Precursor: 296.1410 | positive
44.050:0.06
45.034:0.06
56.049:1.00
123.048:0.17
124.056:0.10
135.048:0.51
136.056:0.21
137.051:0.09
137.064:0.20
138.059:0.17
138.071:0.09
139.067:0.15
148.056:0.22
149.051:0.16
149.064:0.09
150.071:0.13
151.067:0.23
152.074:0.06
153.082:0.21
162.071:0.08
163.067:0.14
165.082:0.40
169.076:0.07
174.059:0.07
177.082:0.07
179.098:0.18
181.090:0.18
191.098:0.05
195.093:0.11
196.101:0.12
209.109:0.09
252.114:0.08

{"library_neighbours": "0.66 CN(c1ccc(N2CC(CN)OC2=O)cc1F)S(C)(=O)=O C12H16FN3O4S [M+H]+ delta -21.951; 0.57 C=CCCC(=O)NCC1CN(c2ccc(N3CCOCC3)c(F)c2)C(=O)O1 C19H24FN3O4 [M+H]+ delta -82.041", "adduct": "[M+H]+", "formula": "C14H18FN3O3", "fragments": "165.082 C9H10FN2+; 153.082 C8H10FN2+; 151.067 C8H8FN2+; 148.056 C9H7FN+; 137.064 C8H8FN+; 136.056 C8H7FN+; 135.048 C8H6FN+; 56.049 C3H6N+", "rdbe": "7", "smiles": "NCC1CN(c2ccc(N3CCOCC3)c(F)c2)C(=O)O1", "instrument": "Orbitrap ID-X", "collision_energy": "NCE 60%"}
